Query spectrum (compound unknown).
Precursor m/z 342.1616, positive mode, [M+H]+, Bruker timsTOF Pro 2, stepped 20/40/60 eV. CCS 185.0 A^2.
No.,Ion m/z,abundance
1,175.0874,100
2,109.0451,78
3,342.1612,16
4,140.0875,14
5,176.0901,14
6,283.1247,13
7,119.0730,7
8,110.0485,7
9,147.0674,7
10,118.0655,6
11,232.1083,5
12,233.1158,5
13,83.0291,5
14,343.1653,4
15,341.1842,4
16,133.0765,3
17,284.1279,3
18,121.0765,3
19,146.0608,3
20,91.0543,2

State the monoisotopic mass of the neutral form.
341.1540
Which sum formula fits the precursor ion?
C19H21FN3O2+
Can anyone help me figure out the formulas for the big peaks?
283.1247 C17H16FN2O+; 140.0875 C8H11FN+; 109.0451 C7H6F+
What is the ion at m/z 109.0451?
C7H6F+
What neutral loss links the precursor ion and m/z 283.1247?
C2H5NO
Motif-indicating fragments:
109.0451 = fluorobenzyl, 91.0543 = benzyl/tropylium
Give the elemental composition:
C19H20FN3O2
IHD?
11
What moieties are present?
amide, lactam, aniline nitrogen, benzene ring, aryl fluoride
Annotated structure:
N(C)(Cc1ccc(F)cc1)C(=O)CNc1ccc2c(c1)NC(=O)CC2
